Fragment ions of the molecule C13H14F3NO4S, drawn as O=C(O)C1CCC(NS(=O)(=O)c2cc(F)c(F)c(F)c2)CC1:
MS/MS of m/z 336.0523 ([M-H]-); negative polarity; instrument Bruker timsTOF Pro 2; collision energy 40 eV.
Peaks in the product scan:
**+++ [over 30%]** 146.022 209.984 [C6H3F3NO2S-]
**++ [5 to 30%]** 142.087 [C7H12NO2-] 147.006
**+ [up to 5%]** 131.012 [C6H2F3-] 140.072 [C7H10NO2-]
